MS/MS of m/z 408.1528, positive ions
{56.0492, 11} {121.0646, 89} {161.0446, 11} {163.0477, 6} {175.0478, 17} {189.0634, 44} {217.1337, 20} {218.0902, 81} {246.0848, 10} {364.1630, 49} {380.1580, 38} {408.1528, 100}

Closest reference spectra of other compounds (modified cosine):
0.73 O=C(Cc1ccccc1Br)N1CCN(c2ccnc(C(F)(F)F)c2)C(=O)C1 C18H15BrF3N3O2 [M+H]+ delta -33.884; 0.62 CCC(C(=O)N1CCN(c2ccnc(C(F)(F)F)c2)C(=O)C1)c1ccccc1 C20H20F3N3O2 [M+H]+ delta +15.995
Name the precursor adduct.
[M+H]+
Neutral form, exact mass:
407.1457
Which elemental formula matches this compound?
C20H20F3N3O3
Precursor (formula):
C20H21F3N3O3+
Fragment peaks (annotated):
364.1630 C19H21F3N3O+; 218.0902 C9H11F3N3+; 121.0646 C8H9O+
Which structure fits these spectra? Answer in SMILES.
COc1ccc(CCC(=O)N2CCN(c3ccnc(C(F)(F)F)c3)C(=O)C2)cc1
MS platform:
Orbitrap ID-X
Collision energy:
merged NCE 20/30/60
